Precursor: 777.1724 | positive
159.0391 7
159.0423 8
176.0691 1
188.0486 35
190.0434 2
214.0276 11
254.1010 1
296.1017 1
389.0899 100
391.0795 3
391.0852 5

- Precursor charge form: [2M+H]+
- Predicted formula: C15H15F3N4O3S
- Connectivity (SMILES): CNS(=O)(=O)c1ccc(NC(=O)NCc2cccc(C(F)(F)F)c2)nc1
- Substance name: 3-[5-(methylsulfamoyl)pyridin-2-yl]-1-{[3-(trifluoromethyl)phenyl]methyl}urea
- MS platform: Bruker timsTOF Pro 2
- CE: 20/40/60 eV combined
